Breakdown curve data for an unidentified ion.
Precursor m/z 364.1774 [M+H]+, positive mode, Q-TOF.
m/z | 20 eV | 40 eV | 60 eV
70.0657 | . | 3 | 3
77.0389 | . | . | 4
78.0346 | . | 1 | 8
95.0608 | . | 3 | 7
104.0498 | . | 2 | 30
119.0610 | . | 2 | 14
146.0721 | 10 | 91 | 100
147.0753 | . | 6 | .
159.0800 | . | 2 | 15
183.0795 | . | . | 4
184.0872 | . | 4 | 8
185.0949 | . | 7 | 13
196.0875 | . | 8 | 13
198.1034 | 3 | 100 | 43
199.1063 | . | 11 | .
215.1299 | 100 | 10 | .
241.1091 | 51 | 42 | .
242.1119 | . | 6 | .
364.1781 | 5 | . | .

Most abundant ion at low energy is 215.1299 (C12H15N4+); at high energy it is 146.0721 (C8H8N3+).
Which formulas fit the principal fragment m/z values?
241.1091 C13H13N4O+; 215.1299 C12H15N4+; 198.1034 C12H12N3+; 196.0875 C12H10N3+; 146.0721 C8H8N3+; 119.0610 C7H7N2+; 104.0498 C7H6N+
Top-ranked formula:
C20H21N5O2
Compound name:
N-(4-methoxyphenyl)-2-(3-phenyl-1H-1,2,4-triazol-5-yl)pyrrolidine-1-carboxamide
Candidate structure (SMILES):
C(=O)(Nc1ccc(OC)cc1)N1CCCC1c1nc(-c2ccccc2)n[nH]1
